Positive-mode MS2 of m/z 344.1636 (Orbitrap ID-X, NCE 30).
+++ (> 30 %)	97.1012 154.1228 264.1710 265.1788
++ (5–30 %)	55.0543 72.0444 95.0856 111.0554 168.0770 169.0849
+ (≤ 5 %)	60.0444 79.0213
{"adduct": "[M+H]+", "candidate_formulas": "C15H25N3O4S (-0.7 ppm), C18H21F4NO (+1.2 ppm), C10H26ClN7O2S (+1.8 ppm), C21H20F3N (+4.5 ppm); 25 CHNOPSFCl formulas within 5 ppm", "formula": "C15H25N3O4S", "precursor_ion": "C15H26N3O4S+", "rdbe": "5", "smiles": "CN(CC1CCCCC1)C(=O)c1nnc(C(C)(C)S(C)(=O)=O)o1"}
